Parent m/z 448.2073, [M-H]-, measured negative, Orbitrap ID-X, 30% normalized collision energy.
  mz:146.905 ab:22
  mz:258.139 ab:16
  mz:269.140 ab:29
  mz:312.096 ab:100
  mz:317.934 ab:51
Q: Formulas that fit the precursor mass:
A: C23H32FN3O3S (-0.6 ppm), C23H30ClF2N5 (-2.7 ppm), C13H33FN7O7P (-3.9 ppm), C20H34Cl2FN5O (+4.7 ppm); 70 CHNOPSFCl formulas within 5 ppm
Q: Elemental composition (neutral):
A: C23H32FN3O3S
